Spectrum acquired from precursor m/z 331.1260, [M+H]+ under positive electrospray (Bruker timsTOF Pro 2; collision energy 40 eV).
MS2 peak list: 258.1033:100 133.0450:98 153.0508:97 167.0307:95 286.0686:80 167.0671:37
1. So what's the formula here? C18H16F2N2O2
2. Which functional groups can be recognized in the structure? amide; benzene ring; aryl fluoride
3. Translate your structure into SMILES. NC(=O)c1cccc(NC(=O)C2(c3ccc(F)cc3F)CCC2)c1
